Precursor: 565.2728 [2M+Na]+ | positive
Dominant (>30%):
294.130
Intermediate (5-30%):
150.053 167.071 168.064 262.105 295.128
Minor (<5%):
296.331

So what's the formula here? C13H21NO5. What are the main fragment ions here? 294.130 C13H21NNaO5+; 262.105 C12H17NNaO4+; 168.064 C6H11NNaO3+; 167.071 C9H11O3+; 150.053 C6H9NNaO2+. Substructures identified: carboxylic acid; amide; methoxy; morpholine. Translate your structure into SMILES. COC1(CC(=O)N2CCOCC2CC(=O)O)CCC1. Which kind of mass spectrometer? Bruker timsTOF Pro 2. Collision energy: 60 eV. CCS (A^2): 223.2.
